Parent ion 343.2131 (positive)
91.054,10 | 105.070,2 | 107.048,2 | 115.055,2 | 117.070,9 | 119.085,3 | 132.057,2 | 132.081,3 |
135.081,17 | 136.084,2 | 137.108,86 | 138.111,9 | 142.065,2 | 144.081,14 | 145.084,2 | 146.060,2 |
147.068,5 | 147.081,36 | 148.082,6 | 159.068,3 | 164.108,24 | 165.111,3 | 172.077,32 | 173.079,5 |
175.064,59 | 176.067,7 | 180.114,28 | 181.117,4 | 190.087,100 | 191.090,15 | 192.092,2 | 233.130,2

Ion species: [M+H]+
How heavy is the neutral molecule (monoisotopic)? 342.2056
Identify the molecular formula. C19H26N4O2
Which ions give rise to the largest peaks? 190.087 C11H12NO2+, 147.081 C10H11O+, 137.108 C8H13N2+
Structure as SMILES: c1(CCNC(=O)N2CCc3c(cccc3OC)C2)c(C)nn(C)c1C
What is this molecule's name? 5-methoxy-N-[2-(1,3,5-trimethyl-1H-pyrazol-4-yl)ethyl]-1,2,3,4-tetrahydroisoquinoline-2-carboxamide
Instrument: Bruker timsTOF Pro 2
Which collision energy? 40 eV
Collision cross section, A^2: 169.9
